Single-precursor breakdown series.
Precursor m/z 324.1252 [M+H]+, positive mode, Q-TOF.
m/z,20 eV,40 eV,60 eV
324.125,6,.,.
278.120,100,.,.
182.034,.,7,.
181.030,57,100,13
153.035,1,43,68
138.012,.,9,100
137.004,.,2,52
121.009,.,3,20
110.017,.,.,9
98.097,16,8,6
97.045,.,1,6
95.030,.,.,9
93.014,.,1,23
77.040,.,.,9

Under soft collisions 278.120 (C15H17FNO3+) leads; under hard collisions 138.012 (C7H3FO2+) leads.
Formula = C16H18FNO5
Smiles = COC(=O)c1cc(F)cc(C(=O)N2CCCC(C)C2C(=O)O)c1
